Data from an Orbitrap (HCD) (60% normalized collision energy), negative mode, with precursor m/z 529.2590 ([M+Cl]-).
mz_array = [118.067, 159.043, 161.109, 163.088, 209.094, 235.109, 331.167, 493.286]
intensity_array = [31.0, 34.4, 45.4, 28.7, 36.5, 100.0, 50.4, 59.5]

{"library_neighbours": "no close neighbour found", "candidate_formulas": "C28H38N4O4 (+0.6 ppm), C26H40F2N4OS (+1.0 ppm), C23H41F3N4O2S (-1.3 ppm), C24H42F3N2O3P (+2.2 ppm), C20H42F4N4O3S (-3.6 ppm); 64 CHNOPSFCl formulas within 5 ppm", "formula": "C28H38N4O4", "fragments": "331.167 C18H23N2O4-; 235.109 C12H15N2O3-; 161.109 C10H13N2-", "smiles": "CCOC(=O)c1c(C)[nH]c(C(=O)N2CCC(C(C)C(=O)N3CCN(c4ccccc4)CC3)CC2)c1C"}
